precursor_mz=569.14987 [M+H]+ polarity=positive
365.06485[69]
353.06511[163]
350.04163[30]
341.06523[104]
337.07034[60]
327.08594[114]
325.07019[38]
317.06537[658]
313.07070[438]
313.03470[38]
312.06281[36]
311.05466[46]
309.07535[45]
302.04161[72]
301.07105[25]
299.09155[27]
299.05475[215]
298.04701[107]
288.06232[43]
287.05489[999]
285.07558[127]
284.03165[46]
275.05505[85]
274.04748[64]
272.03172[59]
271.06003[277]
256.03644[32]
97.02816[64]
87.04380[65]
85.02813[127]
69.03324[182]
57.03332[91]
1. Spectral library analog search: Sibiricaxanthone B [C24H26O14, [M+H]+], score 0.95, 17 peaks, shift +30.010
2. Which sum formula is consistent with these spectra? C25H28O15
3. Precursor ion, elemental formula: C25H29O15+
4. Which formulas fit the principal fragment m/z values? 353.06511 C19H13O7+, 317.06537 C16H13O7+, 313.07070 C17H13O6+, 299.05475 C16H11O6+, 287.05489 C15H11O6+, 271.06003 C15H11O5+, 85.02813 C4H5O2+, 69.03324 C4H5O+
5. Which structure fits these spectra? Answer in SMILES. COc1cc2c(=O)c3c(O)c(C4OC(CO)C(O)C(O)C4OC4OCC(O)(CO)C4O)c(O)cc3oc2cc1O
6. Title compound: Polygalaxanthone XI
7. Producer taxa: Polygala tenuifolia
8. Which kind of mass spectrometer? Orbitrap ID-X
9. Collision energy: NCE 60
